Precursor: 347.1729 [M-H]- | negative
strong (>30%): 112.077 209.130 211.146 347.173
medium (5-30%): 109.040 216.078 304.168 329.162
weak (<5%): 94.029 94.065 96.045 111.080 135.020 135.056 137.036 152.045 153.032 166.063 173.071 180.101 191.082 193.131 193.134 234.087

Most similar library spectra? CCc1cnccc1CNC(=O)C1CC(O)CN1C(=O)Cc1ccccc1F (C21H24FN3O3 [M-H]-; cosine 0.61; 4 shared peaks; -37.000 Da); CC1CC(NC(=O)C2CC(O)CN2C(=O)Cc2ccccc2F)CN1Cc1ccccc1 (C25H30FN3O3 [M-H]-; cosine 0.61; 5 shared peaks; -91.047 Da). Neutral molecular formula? C17H24N4O4. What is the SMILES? NC(=O)c1cc(C(=O)N2CCC(NC(=O)C3CCCC3)C(O)C2)c[nH]1. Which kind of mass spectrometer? Bruker timsTOF Pro 2. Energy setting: 40 eV. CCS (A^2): 192.7.
